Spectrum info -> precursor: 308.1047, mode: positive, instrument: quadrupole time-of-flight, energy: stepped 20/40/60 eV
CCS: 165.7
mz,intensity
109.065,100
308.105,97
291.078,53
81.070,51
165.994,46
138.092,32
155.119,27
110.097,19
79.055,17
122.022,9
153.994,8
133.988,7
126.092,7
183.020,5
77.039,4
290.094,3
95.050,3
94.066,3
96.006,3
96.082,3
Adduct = [M+H]+
Formula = C12H16F3N3OS
Groups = amide; secondary amine; thiazole; trifluoromethyl
Smiles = NC(=O)C1CCCCC1NCc1nc(C(F)(F)F)cs1
